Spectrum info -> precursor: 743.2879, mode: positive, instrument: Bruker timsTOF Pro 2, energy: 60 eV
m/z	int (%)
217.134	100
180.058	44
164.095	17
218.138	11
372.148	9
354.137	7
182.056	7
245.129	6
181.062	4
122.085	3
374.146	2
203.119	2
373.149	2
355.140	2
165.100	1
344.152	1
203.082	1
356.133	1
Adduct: [2M+H]+
Formula: C20H22ClN3O2
Smiles: c1ccc(N2CCCC(Nc3ccc(NC(C)=O)c(C)c3)C2=O)c(Cl)c1
